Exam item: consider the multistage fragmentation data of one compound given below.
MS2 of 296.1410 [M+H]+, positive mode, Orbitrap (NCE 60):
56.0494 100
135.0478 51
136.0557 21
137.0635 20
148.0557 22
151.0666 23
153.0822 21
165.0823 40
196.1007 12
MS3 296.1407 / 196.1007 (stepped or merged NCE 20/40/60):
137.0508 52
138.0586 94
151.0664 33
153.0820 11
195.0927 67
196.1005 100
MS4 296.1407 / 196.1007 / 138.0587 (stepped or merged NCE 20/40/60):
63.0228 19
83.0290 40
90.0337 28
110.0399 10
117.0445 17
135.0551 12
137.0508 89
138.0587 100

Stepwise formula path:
C14H19FN3O3+, minus C4H6NO2 gives C10H13FN2O+, minus C3H6O gives C7H7FN2+
Q: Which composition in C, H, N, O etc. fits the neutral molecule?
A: C14H18FN3O3
Q: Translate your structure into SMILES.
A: NCC1CN(c2ccc(N3CCOCC3)c(F)c2)C(=O)O1
